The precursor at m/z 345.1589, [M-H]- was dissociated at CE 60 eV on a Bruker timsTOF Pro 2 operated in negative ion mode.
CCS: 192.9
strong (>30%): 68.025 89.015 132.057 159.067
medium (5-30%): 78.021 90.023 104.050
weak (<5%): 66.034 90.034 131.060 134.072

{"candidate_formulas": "C18H18N8 (+2.1 ppm), C12H28F2N4OS2 (-3.1 ppm), C14H24ClFN6O (-6.5 ppm), C11H27FN4O5S (-7.1 ppm); 54 CHNOPSFCl formulas within 10 ppm", "formula": "C18H18N8", "fragments": "159.067 C8H7N4-; 104.050 C7H6N-; 68.025 C2H2N3-", "smiles": "c1ncn(Cc2ccc(CNc3ccc4nnc(C5CC5)n4n3)cc2)n1", "name": "3-cyclopropyl-N-({4-[(1H-1,2,4-triazol-1-yl)methyl]phenyl}methyl)-[1,2,4]triazolo[4,3-b]pyridazin-6-amine"}
